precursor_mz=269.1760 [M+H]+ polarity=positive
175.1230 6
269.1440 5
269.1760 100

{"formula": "C16H20N4", "rdbe": "9", "groups": "pyridine; piperidine", "smiles": "c1ccc(NCc2ccnc(N3CCCCC3)c2)nc1", "instrument": "Orbitrap ID-X", "collision_energy": "20% (normalized)"}
